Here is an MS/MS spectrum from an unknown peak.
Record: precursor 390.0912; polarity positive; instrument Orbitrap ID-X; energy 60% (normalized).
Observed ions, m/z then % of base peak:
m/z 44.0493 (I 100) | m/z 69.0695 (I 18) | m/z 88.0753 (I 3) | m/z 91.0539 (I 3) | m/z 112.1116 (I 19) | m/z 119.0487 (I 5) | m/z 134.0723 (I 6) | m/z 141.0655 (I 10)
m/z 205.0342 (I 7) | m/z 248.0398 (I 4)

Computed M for [M+H]+: 390.0912 - 1.0073 = 389.0839
Allowing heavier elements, C16H24INO2 fits at -3.2 ppm (RDBE 5).
Product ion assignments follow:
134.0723 C9H10O+, loss of C7H15INO
119.0487 C8H7O+, loss of C8H18INO
112.1116 C7H14N+, loss of C9H11IO2
69.0695 C5H9+, loss of C11H16INO2
44.0493 C2H6N+, loss of C14H19IO2
Structural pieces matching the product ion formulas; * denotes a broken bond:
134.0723 *CCOc1ccc(C)cc1*
119.0487 *COc1ccc(C)cc1*
112.1116 *CCNC1CCCC1
69.0695 *C1CCCC1
Compound: Cc1ccc(OCCOCCNC2CCCC2)c(I)c1; Formula: C16H24INO2
